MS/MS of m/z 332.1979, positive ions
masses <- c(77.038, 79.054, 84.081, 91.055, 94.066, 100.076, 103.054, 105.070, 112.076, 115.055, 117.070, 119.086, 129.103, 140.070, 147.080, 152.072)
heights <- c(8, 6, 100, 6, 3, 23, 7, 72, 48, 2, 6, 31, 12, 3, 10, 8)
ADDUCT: [M+H]+
CANDIDATE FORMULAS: C18H25N3O3 (+3.1 ppm), C15H29N3O3S (-7.1 ppm), C13H23F2N7O (-7.8 ppm); 24 CHNOPSFCl formulas within 10 ppm
FORMULA: C18H25N3O3
PRECURSOR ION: C18H26N3O3+
FRAGMENTS: 152.072 C8H10NO2+; 147.080 C10H11O+; 129.103 C6H13N2O+; 119.086 C9H11+; 112.076 C6H10NO+; 105.070 C8H9+; 100.076 C5H10NO+; 84.081 C5H10N+
DIAGNOSTIC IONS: 84.081 = tetrahydropyridinium (piperidine type); 77.038 = phenyl
SMILES: Cc1ccc(CCC(=O)NCC(=O)N2CCCC(C(N)=O)C2)cc1
INSTRUMENT: Bruker timsTOF Pro 2
COLLISION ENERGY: 60 eV
CCS: 175.1
